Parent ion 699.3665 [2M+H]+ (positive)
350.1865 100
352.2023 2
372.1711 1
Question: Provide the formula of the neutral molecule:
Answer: C21H23N3O2
Question: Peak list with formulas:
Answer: 350.1865 C21H24N3O2+
Question: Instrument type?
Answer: Bruker timsTOF Pro 2
Question: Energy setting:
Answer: 20 eV
Question: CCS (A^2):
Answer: 258.3
